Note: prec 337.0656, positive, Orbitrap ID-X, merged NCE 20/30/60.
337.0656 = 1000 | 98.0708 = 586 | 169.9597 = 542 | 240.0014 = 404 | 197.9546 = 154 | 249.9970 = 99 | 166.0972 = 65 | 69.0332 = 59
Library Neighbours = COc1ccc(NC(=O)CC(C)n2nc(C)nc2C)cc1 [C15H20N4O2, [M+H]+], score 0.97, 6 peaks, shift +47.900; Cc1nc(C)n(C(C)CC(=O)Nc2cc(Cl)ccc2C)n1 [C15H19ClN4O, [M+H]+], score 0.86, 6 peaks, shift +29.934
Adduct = [M+H]+
Formula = C14H17BrN4O
Name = N-(4-bromophenyl)-3-(3,5-dimethyl-1H-1,2,4-triazol-1-yl)-2-methylpropanamide
Smiles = Cc1nc(C)n(CC(C)C(=O)Nc2ccc(Br)cc2)n1
